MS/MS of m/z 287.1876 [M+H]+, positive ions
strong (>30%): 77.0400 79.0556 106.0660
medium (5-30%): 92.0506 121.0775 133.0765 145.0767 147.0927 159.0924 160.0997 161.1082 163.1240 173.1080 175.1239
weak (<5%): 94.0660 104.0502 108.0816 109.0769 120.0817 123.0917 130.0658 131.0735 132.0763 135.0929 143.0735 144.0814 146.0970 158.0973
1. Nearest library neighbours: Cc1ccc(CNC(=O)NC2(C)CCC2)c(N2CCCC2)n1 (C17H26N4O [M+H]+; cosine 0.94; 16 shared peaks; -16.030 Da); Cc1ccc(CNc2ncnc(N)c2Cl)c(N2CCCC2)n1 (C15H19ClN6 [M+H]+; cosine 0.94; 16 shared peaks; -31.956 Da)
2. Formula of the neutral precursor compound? C16H22N4O
3. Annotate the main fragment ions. 161.1082 C10H13N2+, 145.0767 C9H9N2+, 121.0775 C7H9N2+, 106.0660 C7H8N+, 77.0400 C6H5+
4. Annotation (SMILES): CC#CCNC(=O)NCc1ccc(C)nc1N1CCCC1
5. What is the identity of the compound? 3-(but-2-yn-1-yl)-1-{[6-methyl-2-(pyrrolidin-1-yl)pyridin-3-yl]methyl}urea
6. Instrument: Bruker timsTOF Pro 2
7. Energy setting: 60 eV
